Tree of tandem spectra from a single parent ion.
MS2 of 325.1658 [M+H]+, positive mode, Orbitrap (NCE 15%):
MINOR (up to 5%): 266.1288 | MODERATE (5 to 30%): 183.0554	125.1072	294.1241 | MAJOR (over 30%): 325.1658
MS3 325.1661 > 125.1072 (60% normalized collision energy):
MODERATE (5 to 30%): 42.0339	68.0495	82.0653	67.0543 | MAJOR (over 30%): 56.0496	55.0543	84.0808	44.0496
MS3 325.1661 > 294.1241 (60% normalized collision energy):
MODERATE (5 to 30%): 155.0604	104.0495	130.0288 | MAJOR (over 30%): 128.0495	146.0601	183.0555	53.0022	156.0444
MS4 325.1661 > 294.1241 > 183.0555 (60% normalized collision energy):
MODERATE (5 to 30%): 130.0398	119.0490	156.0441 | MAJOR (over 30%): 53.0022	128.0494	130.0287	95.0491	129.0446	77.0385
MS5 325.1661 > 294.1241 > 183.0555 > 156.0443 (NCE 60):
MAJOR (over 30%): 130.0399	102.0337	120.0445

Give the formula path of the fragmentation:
C18H21N4O2+ -(C11H8N2O2)-> C7H13N2+
C18H21N4O2+ -(CH5N)-> C17H16N3O2+ -(C6H9NO)-> C11H7N2O+ -(CHN)-> C10H6NO+
Candidate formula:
C18H20N4O2
Structure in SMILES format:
CNC(=O)C1CCCN(C(=O)c2cncnc2-c2ccccc2)C1
